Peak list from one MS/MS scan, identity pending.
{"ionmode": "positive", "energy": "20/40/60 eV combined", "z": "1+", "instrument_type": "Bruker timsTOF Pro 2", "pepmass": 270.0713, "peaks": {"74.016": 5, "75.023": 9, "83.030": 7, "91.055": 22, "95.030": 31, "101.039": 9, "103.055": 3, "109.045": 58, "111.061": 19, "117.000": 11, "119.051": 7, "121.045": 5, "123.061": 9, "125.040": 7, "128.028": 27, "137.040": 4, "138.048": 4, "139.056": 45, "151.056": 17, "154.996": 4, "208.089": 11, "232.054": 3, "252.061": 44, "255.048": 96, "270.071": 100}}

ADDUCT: [M+H]+
PRECURSOR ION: C11H13FN3O2S+
DIAGNOSTIC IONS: 109.045 = fluorobenzyl
FORMULA: C11H12FN3O2S
SMILES: CS(=O)c1nncn1CCOc1cccc(F)c1
